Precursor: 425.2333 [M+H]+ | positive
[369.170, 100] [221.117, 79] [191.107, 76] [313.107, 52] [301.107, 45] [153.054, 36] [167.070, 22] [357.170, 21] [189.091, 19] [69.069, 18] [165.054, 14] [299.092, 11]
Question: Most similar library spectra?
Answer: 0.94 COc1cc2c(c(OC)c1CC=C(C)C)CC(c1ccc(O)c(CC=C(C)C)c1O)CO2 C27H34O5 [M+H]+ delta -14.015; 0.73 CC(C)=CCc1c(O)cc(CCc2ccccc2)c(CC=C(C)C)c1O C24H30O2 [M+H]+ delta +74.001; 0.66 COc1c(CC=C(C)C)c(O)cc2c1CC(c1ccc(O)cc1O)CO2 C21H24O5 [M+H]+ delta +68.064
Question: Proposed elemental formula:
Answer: C26H32O5
Question: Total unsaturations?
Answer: 11
Question: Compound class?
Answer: O-methylated isoflavonoids
Question: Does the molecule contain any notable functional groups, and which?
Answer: phenol; methoxy; benzene ring; prenyl
Question: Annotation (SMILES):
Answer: COc1c(CC=C(C)C)c(O)cc2c1CC(c1ccc(O)c(CC=C(C)C)c1O)CO2
Question: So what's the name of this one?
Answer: Licoricidin
Question: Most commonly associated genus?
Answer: Glycyrrhiza
Question: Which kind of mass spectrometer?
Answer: Orbitrap ID-X
Question: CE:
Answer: NCE 20%
